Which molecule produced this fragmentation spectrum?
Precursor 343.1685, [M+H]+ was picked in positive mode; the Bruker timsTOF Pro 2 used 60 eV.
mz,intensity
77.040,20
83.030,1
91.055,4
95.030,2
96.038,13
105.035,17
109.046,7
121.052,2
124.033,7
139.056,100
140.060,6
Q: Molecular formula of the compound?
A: C17H19FN6O
Q: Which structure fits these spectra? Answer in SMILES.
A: COc1ccc(CN2CCN(c3ccc4nncn4n3)CC2)cc1F
Q: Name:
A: 1-[(3-fluoro-4-methoxyphenyl)methyl]-4-{[1,2,4]triazolo[4,3-b]pyridazin-6-yl}piperazine
